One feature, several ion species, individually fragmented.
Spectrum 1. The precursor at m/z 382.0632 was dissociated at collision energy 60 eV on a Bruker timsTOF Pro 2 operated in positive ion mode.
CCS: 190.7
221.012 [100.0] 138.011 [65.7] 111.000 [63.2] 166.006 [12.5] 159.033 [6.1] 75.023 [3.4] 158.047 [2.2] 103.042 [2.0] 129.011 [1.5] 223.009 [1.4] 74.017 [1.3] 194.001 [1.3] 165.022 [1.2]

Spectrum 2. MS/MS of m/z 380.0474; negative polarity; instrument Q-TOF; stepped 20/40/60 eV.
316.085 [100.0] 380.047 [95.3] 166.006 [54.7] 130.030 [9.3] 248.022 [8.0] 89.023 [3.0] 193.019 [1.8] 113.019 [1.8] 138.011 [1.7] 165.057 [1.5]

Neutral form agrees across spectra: 381.0559 from 382.0632 as [M+H]+; 381.0547 from 380.0474 as [M-H]-.
FORMULA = C16H16ClN3O4S
FRAGMENTS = from the [M-H]- precursor, 316.085 C16H15ClN3O2-, 248.022 C11H7ClN3O2-
SMILES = O=C(c1nn(-c2cccc(Cl)c2)cc1O)N1CC(C2CS(=O)(=O)C2)C1
